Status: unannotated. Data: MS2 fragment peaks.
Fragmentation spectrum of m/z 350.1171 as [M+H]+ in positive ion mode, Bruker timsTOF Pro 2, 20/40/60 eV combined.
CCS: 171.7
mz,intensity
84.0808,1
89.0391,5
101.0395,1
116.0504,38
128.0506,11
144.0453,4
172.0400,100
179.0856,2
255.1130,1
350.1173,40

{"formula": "C16H19N3O4S", "groups": "amide, sulfonamide, benzene ring, pyridine, piperidine", "smiles": "CS(=O)(=O)NC1CCCN(C(=O)c2cc3ccccc3[nH]c2=O)C1", "name": "N-[1-(2-oxo-1,2-dihydroquinoline-3-carbonyl)piperidin-3-yl]methanesulfonamide"}
